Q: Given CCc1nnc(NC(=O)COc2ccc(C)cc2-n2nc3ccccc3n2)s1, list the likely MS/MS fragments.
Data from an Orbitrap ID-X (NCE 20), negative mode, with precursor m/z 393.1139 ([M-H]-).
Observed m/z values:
strong (>30%): 224.0812 [C13H10N3O-] 393.1121 [C19H17N6O2S-]
medium (5-30%): 325.0830 335.1062 [C17H15N6S-]
